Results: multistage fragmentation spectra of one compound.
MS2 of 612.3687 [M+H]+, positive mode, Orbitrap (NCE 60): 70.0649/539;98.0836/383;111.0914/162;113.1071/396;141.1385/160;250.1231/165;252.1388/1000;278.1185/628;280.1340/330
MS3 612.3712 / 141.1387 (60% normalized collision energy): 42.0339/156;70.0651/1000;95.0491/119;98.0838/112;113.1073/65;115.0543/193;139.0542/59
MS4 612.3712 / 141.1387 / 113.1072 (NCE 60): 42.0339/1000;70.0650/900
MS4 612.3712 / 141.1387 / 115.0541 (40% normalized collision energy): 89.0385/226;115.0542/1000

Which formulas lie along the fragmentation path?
C37H47FN5O2+, minus C29H30FN3O2 gives C8H17N2+, minus C2H4 gives C6H13N2+
- Formula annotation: C37H46FN5O2
- Deduced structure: C1CN(C(=O)c2cccc(Oc3ccc4c(c3)c(C)c(C)n4CCCN3CCN(C)CC3)c2)CCN1CCc1ccc(F)cc1
